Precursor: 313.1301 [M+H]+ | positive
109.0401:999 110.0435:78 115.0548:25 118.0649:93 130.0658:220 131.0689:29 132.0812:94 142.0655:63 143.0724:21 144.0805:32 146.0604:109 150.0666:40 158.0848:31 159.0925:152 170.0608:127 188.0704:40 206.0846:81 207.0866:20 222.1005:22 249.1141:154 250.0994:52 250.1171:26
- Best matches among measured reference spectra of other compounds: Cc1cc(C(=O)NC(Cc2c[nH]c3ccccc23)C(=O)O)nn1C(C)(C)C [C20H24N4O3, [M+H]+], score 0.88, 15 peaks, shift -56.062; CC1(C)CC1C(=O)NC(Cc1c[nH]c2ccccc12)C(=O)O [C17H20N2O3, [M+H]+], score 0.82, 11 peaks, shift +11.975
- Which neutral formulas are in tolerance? C13H25FO3S2 (-0.3 ppm), C16H16N4O3 (+1.9 ppm), C12H20F3N2O2P (+4.4 ppm), C10H17N8O2P (+5.2 ppm), C13H20N4O3S (-8.9 ppm); 42 CHNOPSFCl formulas within 10 ppm
- Predicted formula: C16H16N4O3
- Fragment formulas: 249.1141 C15H13N4+, 170.0608 C11H8NO+, 159.0925 C10H11N2+, 130.0658 C9H8N+, 109.0401 C5H5N2O+
- Key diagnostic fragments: 159.0925 = tryptophan immonium; 130.0658 = indolylmethyl (quinolinium)
- Chemical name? 3-(1H-indol-3-yl)-2-[(5-methyl-1H-pyrazol-3-yl)formamido]propanoic acid
- Report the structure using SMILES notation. Cc1cc(C(=O)NC(Cc2c[nH]c3ccccc23)C(=O)O)n[nH]1
- Which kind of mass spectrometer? Bruker timsTOF Pro 2
- CE: 40 eV
- Collision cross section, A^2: 169.1
